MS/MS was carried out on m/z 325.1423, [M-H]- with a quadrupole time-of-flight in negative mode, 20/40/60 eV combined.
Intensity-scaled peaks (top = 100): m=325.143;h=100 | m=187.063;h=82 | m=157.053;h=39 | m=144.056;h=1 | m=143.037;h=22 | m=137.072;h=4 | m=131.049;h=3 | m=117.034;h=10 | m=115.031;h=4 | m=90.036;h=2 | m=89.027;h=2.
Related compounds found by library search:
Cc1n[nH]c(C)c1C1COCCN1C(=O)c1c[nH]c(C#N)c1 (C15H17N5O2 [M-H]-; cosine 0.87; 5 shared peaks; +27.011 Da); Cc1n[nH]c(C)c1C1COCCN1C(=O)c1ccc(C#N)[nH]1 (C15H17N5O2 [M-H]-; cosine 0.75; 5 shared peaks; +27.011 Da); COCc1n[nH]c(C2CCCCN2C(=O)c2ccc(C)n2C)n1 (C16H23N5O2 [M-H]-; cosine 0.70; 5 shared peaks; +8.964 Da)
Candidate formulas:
C16H18N6O2 (+1.4 ppm), C14H23N4O3P (-3.7 ppm), C11H18F4N6O (+5.4 ppm); 47 CHNOPSFCl formulas within 10 ppm
So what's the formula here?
C16H18N6O2
Give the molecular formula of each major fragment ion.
187.063 C9H7N4O-; 157.053 C8H5N4-; 143.037 C7H3N4-
Q: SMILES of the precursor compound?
Cc1n[nH]c(C)c1C1COCCN1C(=O)c1ccc2[nH]nnc2c1
